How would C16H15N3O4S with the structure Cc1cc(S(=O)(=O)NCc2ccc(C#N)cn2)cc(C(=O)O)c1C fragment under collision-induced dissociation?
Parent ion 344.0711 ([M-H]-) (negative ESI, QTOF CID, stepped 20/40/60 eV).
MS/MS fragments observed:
picco 105.0452: 11 C6H5N2-
picco 121.0651: 14 C8H9O-
picco 132.0558: 78 C7H6N3-
picco 169.0325: 37 C8H9O2S-
picco 195.0944: 31
picco 213.0213: 100 C9H9O4S-
picco 236.1204: 7
picco 259.0546: 54 C13H11N2O2S-
picco 273.0707: 7 C14H13N2O2S-
picco 285.0606: 9
picco 300.0812: 46 C15H14N3O2S-
picco 344.0720: 21 C16H14N3O4S-
